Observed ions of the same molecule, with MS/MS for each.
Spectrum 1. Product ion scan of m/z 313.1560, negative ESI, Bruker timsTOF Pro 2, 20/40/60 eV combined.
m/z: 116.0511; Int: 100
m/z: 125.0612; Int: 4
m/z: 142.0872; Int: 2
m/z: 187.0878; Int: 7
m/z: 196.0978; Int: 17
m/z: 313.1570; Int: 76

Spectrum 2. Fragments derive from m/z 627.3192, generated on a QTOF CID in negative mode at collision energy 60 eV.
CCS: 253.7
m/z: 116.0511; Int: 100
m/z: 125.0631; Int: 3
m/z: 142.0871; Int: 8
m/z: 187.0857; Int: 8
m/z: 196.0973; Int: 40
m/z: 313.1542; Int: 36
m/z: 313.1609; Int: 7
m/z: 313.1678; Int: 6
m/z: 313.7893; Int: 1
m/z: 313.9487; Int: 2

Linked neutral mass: 314.1633 from 313.1560 as [M-H]-, 314.1632 from 627.3192 as [2M-H]-
Empirical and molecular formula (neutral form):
C18H22N2O3
Fragment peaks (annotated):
from the [2M-H]- precursor, 313.1542 C18H21N2O3-, 196.0973 C10H14NO3-, 187.0857 C11H11N2O-, 142.0871 C7H12NO2-, 116.0511 C8H6N-
What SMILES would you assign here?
O=C(CCn1ccc2ccccc21)NC1CCC(C(=O)O)CC1
Identified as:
4-[3-(1H-indol-1-yl)propanamido]cyclohexane-1-carboxylic acid
